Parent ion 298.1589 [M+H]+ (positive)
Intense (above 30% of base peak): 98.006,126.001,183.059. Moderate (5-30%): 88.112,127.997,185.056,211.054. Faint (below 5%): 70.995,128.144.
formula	C14H23N3O2S
smiles	Cc1cc(C(=O)NC(C)(C)C(=O)NCC(C)(C)C)ns1
instrument	Bruker timsTOF Pro 2
collision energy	20/40/60 eV combined
ccs	174.1
